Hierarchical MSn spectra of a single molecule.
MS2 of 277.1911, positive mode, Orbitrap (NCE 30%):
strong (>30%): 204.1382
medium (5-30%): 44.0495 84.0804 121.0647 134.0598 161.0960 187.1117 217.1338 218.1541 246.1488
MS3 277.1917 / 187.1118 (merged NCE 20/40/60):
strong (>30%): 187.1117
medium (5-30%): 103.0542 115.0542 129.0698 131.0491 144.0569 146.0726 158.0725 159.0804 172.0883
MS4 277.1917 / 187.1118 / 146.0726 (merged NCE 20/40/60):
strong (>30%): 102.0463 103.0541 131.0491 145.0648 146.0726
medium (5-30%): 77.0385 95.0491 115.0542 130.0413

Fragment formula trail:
C16H25N2O2+, minus C3H10N2O gives C13H15O+, minus C3H5 gives C10H10O+
By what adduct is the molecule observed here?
[M+H]+
What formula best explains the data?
C16H24N2O2
Best-matching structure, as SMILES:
COc1ccc(C2C(CNC(C)=O)CCCN2C)cc1
